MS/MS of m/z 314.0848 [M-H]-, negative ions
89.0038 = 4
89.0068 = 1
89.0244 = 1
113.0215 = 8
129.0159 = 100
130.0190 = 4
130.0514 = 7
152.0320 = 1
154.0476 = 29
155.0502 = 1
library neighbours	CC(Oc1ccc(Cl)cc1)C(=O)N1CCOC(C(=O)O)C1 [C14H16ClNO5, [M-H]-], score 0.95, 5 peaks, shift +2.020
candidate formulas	C12H18ClN5OS (+0.1 ppm), C12H24Cl2NO2P (-0.3 ppm), C14H15F2NO5 (+0.8 ppm), C9H15F6NO4 (+4.9 ppm), C12H23ClFNOS2 (+8.6 ppm); 50 CHNOPSFCl formulas within 10 ppm
formula	C14H15F2NO5
fragments	154.0476 C8H6F2N-, 130.0514 C5H8NO3-, 129.0159 C6H3F2O-, 113.0215 C6H3F2-, 89.0038 C6HO-
smiles	C(=O)(O)C1CN(C(=O)C(C)Oc2ccc(F)c(F)c2)CCO1
instrument	Bruker timsTOF Pro 2
collision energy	40 eV
ccs	166.5
